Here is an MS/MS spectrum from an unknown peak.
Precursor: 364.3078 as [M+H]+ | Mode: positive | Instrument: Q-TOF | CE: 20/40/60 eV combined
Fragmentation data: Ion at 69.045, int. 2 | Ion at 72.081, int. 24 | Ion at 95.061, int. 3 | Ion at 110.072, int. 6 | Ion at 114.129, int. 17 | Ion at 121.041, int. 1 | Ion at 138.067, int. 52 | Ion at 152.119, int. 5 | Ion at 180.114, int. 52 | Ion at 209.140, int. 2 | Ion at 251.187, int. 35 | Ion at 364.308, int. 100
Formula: C20H37N5O
Groups: tertiary amine; urea; piperidine; pyrazole
Name: 3-[3,5-dimethyl-1-(propan-2-yl)-1H-pyrazol-4-yl]-1-[2-(3-ethylpiperidin-1-yl)-2-methylpropyl]urea
Smiles: C1C(CC)CCCN1C(C)(C)CNC(=O)Nc1c(C)nn(C(C)C)c1C
